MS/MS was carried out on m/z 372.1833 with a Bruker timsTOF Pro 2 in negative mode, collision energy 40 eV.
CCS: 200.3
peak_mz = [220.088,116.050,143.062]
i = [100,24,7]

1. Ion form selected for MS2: [M-H]-
2. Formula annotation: C22H23N5O
3. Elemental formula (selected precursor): C22H22N5O-
4. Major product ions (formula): 220.088 C14H10N3-, 143.062 C9H7N2-
5. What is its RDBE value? 14
6. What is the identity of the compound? N-{1-azabicyclo[2.2.2]octan-3-yl}-1-phenyl-3-(pyridin-3-yl)-1H-pyrazole-4-carboxamide
7. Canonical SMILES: O=C(NC1CN2CCC1CC2)c1cn(-c2ccccc2)nc1-c1cccnc1
